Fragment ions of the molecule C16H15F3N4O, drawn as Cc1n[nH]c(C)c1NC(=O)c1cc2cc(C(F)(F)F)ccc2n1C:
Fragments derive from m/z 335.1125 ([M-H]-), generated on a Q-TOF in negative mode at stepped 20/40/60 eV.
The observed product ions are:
abundant, above 30% of base peak: 136.052	198.054	335.113
less abundant, 5-30%: 178.047	196.038
low abundance, below 5%: 138.035	184.038
Collision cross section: 178.9
